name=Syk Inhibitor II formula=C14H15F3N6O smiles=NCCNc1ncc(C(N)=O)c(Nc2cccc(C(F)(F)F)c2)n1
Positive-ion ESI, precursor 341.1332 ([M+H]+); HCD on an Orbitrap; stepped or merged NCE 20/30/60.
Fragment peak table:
"44.0495","82"
"196.0370","66"
"198.0163","66"
"219.0368","89"
"224.0320","60"
"239.0428","511"
"257.0533","145"
"265.0585","124"
"266.0540","135"
"278.0539","104"
"280.0696","179"
"281.0650","216"
"287.0743","57"
"307.0806","1000"
"324.1071","770"
"341.1334","475"
